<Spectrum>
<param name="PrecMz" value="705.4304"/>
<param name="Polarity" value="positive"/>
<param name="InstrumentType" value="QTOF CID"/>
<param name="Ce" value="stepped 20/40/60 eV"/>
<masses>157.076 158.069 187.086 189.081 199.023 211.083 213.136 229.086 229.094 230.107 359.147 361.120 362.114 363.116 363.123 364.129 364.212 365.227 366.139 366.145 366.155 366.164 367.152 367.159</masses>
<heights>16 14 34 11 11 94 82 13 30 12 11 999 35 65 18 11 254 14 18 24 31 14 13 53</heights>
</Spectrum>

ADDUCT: [2M+Na]+
NEUTRAL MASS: 341.2216
FORMULA: C19H27N5O
FRAGMENTS: 364.212 C19H27N5NaO+, 213.136 C12H18N2Na+, 211.083 C11H12N2NaO+
SMILES: CC(C)n1cc(NC(=O)N(C)C2CCCN(c3ccccc3)C2)cn1
NAME: 1-methyl-1-(1-phenylpiperidin-3-yl)-3-[1-(propan-2-yl)-1H-pyrazol-4-yl]urea
